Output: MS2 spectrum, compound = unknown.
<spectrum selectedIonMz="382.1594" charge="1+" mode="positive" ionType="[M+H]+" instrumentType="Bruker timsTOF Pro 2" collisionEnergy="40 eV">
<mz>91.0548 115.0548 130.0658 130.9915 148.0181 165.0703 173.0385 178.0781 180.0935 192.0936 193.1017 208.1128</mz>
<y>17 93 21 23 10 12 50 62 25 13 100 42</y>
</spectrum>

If [M+H]+ is correct, the neutral compound is 382.1594 - 1.0073 = 381.1521 Da.
For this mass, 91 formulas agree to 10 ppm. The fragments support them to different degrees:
C18H24FN3O3S -0.3 ppm, 100%
C21H20F5N +1.4 ppm, 100%
C21H23N3O2S +2.7 ppm, 100%
C11H21F2N9O2S +3.7 ppm, 100%
Both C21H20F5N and C21H23N3O2S rationalize the MS/MS pattern to the same extent, and the correct formula is C21H23N3O2S (+2.7 ppm, RDBE 12).
Annotated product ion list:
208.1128 C15H14N+, loss of C6H10N2O2S
193.1017 C15H13+, loss of C6H11N3O2S
180.0935 C14H12+, loss of C7H12N3O2S
178.0781 C14H10+, loss of C7H14N3O2S
130.9915 C3H3N2O2S+, loss of C18H21N
130.0658 C9H8N+, loss of C12H16N2O2S
115.0548 C9H7+, loss of C12H17N3O2S
Q: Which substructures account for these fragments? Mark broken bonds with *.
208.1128 *N1Cc2ccccc2C(c2ccccc2)C1
193.1017 *Cc1ccccc1C(C*)c1ccccc1
130.9915 *n1cnc(S(*)(=O)=O)c1
130.0658 *C1CN(*)Cc2ccccc21
Here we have 4-phenyl-2-{[1-(propan-2-yl)-1H-imidazol-4-yl]sulfonyl}-1,2,3,4-tetrahydroisoquinoline, C21H23N3O2S, whose SMILES is CC(C)n1cnc(S(=O)(=O)N2Cc3ccccc3C(c3ccccc3)C2)c1.
